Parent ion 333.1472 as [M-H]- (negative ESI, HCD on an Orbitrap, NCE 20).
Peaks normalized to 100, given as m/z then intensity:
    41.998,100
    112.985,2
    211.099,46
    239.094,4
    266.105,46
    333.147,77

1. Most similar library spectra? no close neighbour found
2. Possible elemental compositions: C10H20ClFN10 (-0.1 ppm), C18H18N6O (+0.8 ppm), C10H19F5N6O (+1.3 ppm), C18H26N2S2 (+2.2 ppm), C17H23ClN4O (-4.7 ppm); 25 CHNOPSFCl formulas within 5 ppm
3. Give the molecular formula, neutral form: C18H18N6O
4. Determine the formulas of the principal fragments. 239.094 C13H11N4O-, 211.099 C12H11N4-
5. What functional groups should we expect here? pyridine, pyrimidine
6. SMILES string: c1cncc(-c2nc3c(c(NCc4nc(C5CC5)no4)n2)CCC3)c1
